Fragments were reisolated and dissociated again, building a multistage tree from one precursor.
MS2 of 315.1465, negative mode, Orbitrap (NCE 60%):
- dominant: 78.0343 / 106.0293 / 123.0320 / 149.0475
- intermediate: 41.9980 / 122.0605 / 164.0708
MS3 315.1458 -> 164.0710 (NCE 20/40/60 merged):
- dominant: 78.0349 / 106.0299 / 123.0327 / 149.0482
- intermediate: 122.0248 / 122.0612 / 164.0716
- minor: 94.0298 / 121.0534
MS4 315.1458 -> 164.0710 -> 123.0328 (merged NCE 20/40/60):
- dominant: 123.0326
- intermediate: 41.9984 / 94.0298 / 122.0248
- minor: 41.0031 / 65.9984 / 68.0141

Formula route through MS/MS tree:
C16H19N4O3- -(C7H9N3O)-> C9H10NO2- -(C3H5)-> C6H5NO2-
{"adduct": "[M-H]-", "formula": "C16H20N4O3", "smiles": "CCc1nn(C)cc1NC(=O)Nc1ccc2c(c1)OC(C)(C)O2"}
